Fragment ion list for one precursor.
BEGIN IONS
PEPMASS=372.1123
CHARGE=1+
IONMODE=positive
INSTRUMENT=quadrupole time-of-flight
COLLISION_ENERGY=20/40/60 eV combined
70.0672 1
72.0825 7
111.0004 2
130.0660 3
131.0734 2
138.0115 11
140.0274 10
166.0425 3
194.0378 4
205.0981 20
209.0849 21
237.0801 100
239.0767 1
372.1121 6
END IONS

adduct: [M+H]+
formula: C19H18ClN3O3
smiles: CN(Cc1cc(-c2ccco2)on1)C1CCN(c2ccccc2Cl)C1=O
name: 1-(2-chlorophenyl)-3-({[5-(furan-2-yl)-1,2-oxazol-3-yl]methyl}(methyl)amino)pyrrolidin-2-one
